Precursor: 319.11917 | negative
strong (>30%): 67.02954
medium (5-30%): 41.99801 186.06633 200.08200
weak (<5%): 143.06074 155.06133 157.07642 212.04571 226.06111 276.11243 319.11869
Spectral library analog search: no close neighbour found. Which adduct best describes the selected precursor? [M-H]-. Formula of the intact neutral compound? C18H16N4O2. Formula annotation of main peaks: 212.04571 C11H6N3O2-; 200.08200 C11H10N3O-; 186.06633 C10H8N3O-; 67.02954 C3H3N2-; 41.99801 CNO-. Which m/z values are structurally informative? 41.99801 = cyanate. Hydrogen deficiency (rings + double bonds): 13. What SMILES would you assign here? Cc1ccc(NC(=O)c2[nH]cnc2C(=O)Nc2ccccc2)cc1. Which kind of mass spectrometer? Orbitrap ID-X. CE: NCE 45.
